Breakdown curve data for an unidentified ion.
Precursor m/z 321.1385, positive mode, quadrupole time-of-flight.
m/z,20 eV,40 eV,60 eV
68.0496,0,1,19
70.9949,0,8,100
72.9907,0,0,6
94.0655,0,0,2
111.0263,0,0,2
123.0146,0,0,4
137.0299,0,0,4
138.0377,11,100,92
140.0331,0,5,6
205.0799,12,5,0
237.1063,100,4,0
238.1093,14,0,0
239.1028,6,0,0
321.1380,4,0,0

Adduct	[M+H]+
Fragments	237.1063 C12H17N2OS+, 205.0799 C11H13N2S+, 138.0377 C7H8NS+, 68.0496 C4H6N+
Formula	C15H20N4O2S
Smiles	COC1CC(c2nc(C)no2)N(Cc2csc(C3CC3)n2)C1
Name	5-[(2R,4R)-1-[(2-cyclopropyl-1,3-thiazol-4-yl)methyl]-4-methoxypyrrolidin-2-yl]-3-methyl-1,2,4-oxadiazole
